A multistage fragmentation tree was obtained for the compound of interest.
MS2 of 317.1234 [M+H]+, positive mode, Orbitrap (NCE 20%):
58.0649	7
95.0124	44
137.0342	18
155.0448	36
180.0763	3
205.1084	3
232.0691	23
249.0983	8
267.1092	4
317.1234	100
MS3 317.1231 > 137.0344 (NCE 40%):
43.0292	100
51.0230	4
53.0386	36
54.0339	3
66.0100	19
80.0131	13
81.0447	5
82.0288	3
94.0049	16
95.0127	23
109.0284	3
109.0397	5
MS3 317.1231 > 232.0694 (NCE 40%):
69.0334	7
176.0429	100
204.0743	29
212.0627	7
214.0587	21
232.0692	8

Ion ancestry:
C15H17N4O4+ -(C9H12N2O2)-> C6H5N2O2+
Which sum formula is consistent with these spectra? C15H16N4O4
SMILES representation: Cn1nc(C(=O)N2CCN(C(=O)c3ccco3)CC2)ccc1=O
